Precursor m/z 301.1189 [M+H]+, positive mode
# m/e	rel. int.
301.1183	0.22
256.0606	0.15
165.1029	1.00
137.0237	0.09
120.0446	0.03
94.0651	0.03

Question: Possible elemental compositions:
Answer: C9H13F5N6 (-1.9 ppm), C16H16N2O4 (+2.1 ppm), C14H13FN6O (-6.2 ppm), C10H25N2O2PS2 (+7.1 ppm), C16H19ClF2O (+7.9 ppm); 42 CHNOPSFCl formulas within 10 ppm
Question: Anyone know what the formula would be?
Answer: C16H16N2O4
Question: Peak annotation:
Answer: 256.0606 C14H10NO4+, 165.1029 C9H13N2O+, 137.0237 C7H5O3+, 120.0446 C7H6NO+
Question: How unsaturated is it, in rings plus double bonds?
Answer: 10
Question: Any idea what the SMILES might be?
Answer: CCNC(=O)c1cccc(NC(=O)c2c(O)cccc2O)c1
Question: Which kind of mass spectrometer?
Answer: Bruker timsTOF Pro 2
Question: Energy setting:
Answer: 20 eV
Question: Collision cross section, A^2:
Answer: 174.1
